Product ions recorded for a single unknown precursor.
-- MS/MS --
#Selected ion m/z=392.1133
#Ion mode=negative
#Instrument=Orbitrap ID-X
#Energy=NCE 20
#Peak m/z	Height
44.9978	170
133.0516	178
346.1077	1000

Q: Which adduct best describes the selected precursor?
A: [M+HCOO]-
Q: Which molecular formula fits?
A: C16H18ClN5O2
Q: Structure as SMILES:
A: CCOc1c(Cl)cc(CNc2ccc3nc(C)nn3n2)cc1OC
